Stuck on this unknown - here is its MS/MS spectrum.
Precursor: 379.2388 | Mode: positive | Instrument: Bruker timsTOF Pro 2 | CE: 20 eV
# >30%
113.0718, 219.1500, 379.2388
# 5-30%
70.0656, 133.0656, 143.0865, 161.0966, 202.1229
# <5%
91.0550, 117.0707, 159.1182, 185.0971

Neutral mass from [M+H]+: 379.2388 - 1.0073 = 378.2315 Da.
Entry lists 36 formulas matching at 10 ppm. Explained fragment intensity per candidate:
C21H31FN2O3 -0.9 ppm, 100%
C24H30N2O2 +2.1 ppm, 100%
C17H27FN8O +6.2 ppm, 100%
C21H34N2O2S -6.8 ppm, 100%
Rather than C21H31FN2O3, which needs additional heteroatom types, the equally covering C24H30N2O2 is selected (+2.1 ppm, RDBE 11).
Fragment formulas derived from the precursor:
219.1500 C13H19N2O+, loss of C11H12O
143.0865 C11H11+, loss of C13H20N2O2
133.0656 C9H9O+, loss of C15H22N2O
113.0718 C5H9N2O+, loss of C19H22O
70.0656 C4H8N+, loss of C20H23NO2; pyrrolinium (proline/pyrrolidine immonium)
Fragments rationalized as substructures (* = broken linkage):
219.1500 *NC(=O)N1CCCC1c1c(C)cccc1C
143.0865 *CCC(*)c1c(C)cccc1C
113.0718 *NC(=O)N1CCCC1*
70.0656 *C1CCCN1*
Formula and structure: C24H30N2O2; Cc1cccc(C)c1C1CCCN1C(=O)NC(c1ccccc1)C1CCOC1
